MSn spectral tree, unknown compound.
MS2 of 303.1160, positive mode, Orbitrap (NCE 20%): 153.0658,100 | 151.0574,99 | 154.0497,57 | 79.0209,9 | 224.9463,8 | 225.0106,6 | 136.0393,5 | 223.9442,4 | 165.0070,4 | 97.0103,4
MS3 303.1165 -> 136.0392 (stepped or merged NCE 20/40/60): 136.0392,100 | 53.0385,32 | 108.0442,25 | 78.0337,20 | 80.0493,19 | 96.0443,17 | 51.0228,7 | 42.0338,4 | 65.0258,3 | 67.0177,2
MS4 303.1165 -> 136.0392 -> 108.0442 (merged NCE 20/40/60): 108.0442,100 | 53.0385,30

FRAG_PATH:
C16H19N2O2S+ -(C9H13NS)-> C7H6NO2+ -(CO)-> C6H6NO+
Question: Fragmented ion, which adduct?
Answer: [M+H]+
Question: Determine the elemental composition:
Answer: C16H18N2O2S
Question: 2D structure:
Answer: Cn1cccc(C(=O)NC2(c3cccs3)CCCC2)c1=O
